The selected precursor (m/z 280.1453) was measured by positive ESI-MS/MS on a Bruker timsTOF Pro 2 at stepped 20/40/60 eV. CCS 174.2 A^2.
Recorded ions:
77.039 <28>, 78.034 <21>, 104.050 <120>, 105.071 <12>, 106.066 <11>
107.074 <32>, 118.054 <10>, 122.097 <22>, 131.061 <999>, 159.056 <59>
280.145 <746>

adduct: [M+H]+
precursor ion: C17H18N3O+
fragments: 159.056 C9H7N2O+; 131.061 C8H7N2+; 107.074 C7H9N+; 104.050 C7H6N+
diagnostic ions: 77.039 = phenyl
formula: C17H17N3O
smiles: Cc1ccc(C)c(NC(=O)Cc2c[nH]c3ncccc23)c1
